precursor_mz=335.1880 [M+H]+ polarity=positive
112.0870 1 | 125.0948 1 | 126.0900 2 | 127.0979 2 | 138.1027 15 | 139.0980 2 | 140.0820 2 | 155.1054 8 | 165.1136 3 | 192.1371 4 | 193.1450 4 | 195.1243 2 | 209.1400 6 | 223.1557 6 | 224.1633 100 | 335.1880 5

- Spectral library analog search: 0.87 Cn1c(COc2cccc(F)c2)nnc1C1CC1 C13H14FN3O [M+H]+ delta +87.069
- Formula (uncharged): C17H23FN4O2
- Inferred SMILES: n1nc(C(C)Oc2ccccc2F)n(C)c1N1CCC(OC)CC1
- Which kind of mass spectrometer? Orbitrap ID-X
- CE: NCE 30%
